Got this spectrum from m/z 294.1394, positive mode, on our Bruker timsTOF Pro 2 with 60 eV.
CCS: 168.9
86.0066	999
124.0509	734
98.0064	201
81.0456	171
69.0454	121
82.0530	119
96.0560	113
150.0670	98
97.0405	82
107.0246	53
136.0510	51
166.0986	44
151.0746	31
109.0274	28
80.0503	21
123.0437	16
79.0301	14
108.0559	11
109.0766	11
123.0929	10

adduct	[M+H]+
formula	C13H19N5OS
smiles	CC(C)c1nn(C)cc1NC(=O)N(C)Cc1nccs1
